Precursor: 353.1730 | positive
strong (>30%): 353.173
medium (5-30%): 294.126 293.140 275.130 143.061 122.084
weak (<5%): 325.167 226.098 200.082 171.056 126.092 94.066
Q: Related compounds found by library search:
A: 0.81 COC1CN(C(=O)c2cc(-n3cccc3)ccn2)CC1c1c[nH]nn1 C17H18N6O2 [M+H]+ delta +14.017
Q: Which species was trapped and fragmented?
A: [M+H]+
Q: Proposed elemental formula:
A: C18H20N6O2
Q: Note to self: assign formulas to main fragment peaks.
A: 200.082 C11H10N3O+; 171.056 C10H7N2O+; 143.061 C9H7N2+; 122.084 C7H10N2+
Q: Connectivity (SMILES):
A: C(=O)(c1cc(-n2cccc2)ccn1)N1CC(OC)C(c2cn(C)nn2)C1
Q: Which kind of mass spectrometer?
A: Bruker timsTOF Pro 2
Q: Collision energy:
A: 20 eV
Q: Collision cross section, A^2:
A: 185.2
